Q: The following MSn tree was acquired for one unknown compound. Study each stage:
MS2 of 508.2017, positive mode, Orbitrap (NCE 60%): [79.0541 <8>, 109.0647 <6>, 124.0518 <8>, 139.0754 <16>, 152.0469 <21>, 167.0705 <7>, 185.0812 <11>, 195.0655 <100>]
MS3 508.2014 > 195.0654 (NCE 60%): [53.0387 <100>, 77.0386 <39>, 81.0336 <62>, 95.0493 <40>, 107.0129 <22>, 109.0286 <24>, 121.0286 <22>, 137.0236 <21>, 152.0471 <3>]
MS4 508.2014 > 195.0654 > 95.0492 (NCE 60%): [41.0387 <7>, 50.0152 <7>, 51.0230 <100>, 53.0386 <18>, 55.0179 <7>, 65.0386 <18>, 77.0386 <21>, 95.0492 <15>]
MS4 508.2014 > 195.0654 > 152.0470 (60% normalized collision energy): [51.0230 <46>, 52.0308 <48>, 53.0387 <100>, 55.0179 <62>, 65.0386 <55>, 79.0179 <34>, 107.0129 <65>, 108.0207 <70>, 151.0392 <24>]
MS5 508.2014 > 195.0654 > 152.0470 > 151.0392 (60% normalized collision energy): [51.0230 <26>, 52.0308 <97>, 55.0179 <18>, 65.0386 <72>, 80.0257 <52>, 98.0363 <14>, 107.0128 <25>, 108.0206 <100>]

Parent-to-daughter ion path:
C26H30N5O4S+ -(C16H19N5S)-> C10H11O4+ -(C2H3O)-> C8H8O3+ -(H)-> C8H7O3+
{"adduct": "[M+H]+", "formula": "C26H29N5O4S", "smiles": "COc1cc(C(=O)Nc2ccccc2-c2cn3c(CN4CCNCC4)csc3n2)cc(OC)c1OC"}
